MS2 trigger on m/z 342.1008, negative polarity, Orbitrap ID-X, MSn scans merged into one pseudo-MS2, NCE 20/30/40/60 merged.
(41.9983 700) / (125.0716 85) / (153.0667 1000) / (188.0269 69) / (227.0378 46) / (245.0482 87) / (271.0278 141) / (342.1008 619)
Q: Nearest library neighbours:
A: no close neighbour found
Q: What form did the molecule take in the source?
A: [M-H]-
Q: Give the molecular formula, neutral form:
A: C18H18ClN3O2
Q: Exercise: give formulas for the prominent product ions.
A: 271.0278 C14H8ClN2O2-, 245.0482 C13H10ClN2O-, 227.0378 C13H8ClN2-, 188.0269 C11H7ClN-, 153.0667 C7H9N2O2-, 125.0716 C6H9N2O-, 41.9983 CNO-
Q: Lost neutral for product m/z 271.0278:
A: C4H9N
Q: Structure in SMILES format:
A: c1c(C(=O)NCC(=O)NCC2CC2)cncc1-c1ccc(Cl)cc1
